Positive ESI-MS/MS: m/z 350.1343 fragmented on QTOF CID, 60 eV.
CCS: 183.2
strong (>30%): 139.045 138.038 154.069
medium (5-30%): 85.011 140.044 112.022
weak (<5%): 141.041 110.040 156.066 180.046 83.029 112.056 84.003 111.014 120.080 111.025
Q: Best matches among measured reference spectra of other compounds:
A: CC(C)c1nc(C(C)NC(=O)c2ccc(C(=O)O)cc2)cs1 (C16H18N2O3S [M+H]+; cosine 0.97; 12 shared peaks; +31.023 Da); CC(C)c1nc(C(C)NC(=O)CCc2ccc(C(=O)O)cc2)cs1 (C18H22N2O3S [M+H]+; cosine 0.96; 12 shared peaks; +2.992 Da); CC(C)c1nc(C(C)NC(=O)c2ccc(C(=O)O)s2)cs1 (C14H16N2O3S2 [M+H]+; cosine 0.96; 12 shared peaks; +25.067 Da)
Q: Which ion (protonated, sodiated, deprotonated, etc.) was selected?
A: [M+H]+
Q: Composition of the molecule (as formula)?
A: C17H20FN3O2S
Q: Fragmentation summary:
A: 154.069 C8H12NS+; 139.045 C7H9NS+; 138.038 C7H8NS+; 112.022 C5H6NS+; 110.040 C6H5FN+
Q: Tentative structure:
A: CC(=O)Nc1ccc(F)c(C(=O)NC(C)c2csc(C(C)C)n2)c1
